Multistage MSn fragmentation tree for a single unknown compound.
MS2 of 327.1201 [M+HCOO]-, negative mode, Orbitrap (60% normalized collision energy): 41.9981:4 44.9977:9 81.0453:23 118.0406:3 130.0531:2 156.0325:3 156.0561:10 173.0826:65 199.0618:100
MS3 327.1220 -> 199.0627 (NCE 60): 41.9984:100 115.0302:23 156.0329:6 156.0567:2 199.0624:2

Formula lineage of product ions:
C15H15N6O3- -(C5H8N2O2)-> C10H7N4O-
Top-ranked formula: C14H14N6O. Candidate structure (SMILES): c1nn(C)cc1C(=O)Nc1cccc(-c2n[nH]c(C)n2)c1.
